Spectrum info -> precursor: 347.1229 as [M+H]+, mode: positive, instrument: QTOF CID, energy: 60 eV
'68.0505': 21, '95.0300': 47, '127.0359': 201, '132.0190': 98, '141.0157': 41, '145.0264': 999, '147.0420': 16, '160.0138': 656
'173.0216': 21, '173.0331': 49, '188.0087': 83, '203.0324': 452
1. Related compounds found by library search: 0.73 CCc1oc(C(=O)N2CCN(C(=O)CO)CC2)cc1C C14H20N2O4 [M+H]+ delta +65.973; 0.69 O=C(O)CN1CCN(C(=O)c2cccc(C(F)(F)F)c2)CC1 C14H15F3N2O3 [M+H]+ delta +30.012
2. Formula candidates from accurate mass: C17H24ClFO2S (-3.9 ppm), C15H17F3N2O4 (+4.6 ppm), C15H23FN2O2S2 (-8.3 ppm), C14H15FN8S (+9.2 ppm); 90 CHNOPSFCl formulas within 10 ppm
3. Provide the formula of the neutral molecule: C15H17F3N2O4
4. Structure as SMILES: C(=O)(c1ccc(C(F)(F)F)cc1OC)N1CC(O)C(CC(N)=O)C1
